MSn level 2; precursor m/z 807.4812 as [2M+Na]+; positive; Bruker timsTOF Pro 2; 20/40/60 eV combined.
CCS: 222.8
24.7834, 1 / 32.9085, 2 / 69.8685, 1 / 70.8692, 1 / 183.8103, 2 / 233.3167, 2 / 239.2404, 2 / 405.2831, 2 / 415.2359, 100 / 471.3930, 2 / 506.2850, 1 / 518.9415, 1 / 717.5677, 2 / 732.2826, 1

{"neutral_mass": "392.2464", "formula": "C25H32N2O2", "smiles": "CCCC(=O)N1CCC(C(=O)N2CCCC2Cc2cccc3ccccc23)CC1", "name": "1-(4-{2-[(naphthalen-1-yl)methyl]pyrrolidine-1-carbonyl}piperidin-1-yl)butan-1-one"}
